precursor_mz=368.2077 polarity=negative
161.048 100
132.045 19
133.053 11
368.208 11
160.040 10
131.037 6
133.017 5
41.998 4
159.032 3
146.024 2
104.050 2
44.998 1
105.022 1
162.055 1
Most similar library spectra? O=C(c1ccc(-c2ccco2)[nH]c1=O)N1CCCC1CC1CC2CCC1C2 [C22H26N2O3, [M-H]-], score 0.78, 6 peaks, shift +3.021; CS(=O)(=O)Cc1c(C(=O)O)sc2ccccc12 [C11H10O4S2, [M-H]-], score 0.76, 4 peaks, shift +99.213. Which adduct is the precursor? [M-H]-. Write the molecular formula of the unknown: C20H27N5O2. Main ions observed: 160.040 C9H6NO2-, 132.045 C8H6NO-, 41.998 CNO-. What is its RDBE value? 10. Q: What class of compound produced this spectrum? Organoheterocyclic compounds > Quinolines and derivatives > Quinolones and derivatives. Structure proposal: O=C1CCc2cc(OCCCCc3nnnn3C3CCCCC3)ccc2N1. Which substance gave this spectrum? cilostazol. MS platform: Orbitrap ID-X, MSn scans merged into one pseudo-MS2. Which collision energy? stepped or merged NCE 20/30/40/60.
